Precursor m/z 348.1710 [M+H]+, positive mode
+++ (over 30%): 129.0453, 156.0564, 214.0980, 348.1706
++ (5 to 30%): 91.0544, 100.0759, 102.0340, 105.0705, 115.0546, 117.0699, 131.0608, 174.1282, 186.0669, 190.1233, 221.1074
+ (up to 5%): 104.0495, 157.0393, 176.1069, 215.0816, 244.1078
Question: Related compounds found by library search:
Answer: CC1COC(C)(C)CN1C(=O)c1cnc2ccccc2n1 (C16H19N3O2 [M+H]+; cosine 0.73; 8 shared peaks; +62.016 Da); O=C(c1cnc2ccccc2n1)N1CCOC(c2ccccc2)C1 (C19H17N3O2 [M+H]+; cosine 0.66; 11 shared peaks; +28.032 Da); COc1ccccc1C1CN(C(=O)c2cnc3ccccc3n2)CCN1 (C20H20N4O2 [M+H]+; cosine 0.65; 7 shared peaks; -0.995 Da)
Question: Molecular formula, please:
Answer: C21H21N3O2
Question: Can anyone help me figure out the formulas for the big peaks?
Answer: 214.0980 C12H12N3O+, 174.1282 C12H16N+, 156.0564 C9H6N3+, 131.0608 C8H7N2+, 129.0453 C8H5N2+
Question: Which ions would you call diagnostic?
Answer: 100.0759 = methylene-morpholinium, 91.0544 = benzyl/tropylium
Question: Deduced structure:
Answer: CC1COC(c2ccccc2)C(C)N1C(=O)c1cnc2ccccc2n1
Question: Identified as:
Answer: 2-(3,5-dimethyl-2-phenylmorpholine-4-carbonyl)quinoxaline
Question: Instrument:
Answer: Bruker timsTOF Pro 2
Question: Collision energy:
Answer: stepped 20/40/60 eV
Question: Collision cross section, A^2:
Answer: 181.2
